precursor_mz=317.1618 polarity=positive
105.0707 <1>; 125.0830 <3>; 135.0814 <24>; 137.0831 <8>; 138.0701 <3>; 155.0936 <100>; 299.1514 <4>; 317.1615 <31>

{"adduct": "[M+H]+", "neutral_mass": "316.1535", "formula": "C16H20N4O3", "name": "2-(2-methoxy-5-methylphenyl)-N-[(2R,3S)-2-(1H-1,2,4-triazol-5-yl)oxolan-3-yl]acetamide", "smiles": "COc1ccc(C)cc1CC(=O)NC1CCOC1c1ncn[nH]1", "instrument": "Bruker timsTOF Pro 2", "collision_energy": "20 eV"}
